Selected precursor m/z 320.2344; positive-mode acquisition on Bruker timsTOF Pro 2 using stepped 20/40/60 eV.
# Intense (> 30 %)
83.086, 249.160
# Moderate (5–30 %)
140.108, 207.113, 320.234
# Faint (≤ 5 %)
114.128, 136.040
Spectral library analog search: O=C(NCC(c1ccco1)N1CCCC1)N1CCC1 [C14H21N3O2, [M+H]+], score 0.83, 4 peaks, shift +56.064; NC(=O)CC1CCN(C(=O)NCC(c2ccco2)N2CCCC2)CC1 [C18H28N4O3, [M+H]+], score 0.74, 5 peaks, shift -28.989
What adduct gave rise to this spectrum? [M+H]+
Possible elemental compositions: C18H29N3O2 (+3.6 ppm), C13H30ClN7 (+6.3 ppm), C15H33N3O2S (-7.0 ppm); 10 CHNOPSFCl formulas within 10 ppm
Best-fit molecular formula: C18H29N3O2
Assign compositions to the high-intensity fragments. 249.160 C14H21N2O2+; 140.108 C8H14NO+; 83.086 C6H11+
Which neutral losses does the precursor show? C4H9N (pyrrolidine) to 249.160
SMILES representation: CN(CC1CCCC1)C(=O)NCC(c1ccco1)N1CCCC1
